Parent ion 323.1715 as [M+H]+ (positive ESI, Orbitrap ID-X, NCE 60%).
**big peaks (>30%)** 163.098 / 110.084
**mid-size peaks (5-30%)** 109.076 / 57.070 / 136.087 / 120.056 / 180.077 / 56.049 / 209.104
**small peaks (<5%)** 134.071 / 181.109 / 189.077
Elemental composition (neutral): C15H22N4O4. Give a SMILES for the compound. COC(=O)c1cncc(N2CCN(C(=O)OC(C)(C)C)CC2)n1.
